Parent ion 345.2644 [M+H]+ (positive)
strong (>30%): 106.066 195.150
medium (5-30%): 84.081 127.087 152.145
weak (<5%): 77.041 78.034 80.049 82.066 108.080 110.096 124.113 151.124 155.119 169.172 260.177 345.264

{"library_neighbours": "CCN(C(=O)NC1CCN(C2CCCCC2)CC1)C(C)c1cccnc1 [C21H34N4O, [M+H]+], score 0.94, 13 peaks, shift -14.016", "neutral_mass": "344.2576", "formula": "C20H32N4O", "diagnostic_ions": "84.081 = tetrahydropyridinium (piperidine type)", "smiles": "O=C(NC1CCN(C2CCCC2)CC1)N(CC)C(C)c1cccnc1", "instrument": "Bruker timsTOF Pro 2", "collision_energy": "40 eV", "ccs": "184.1"}
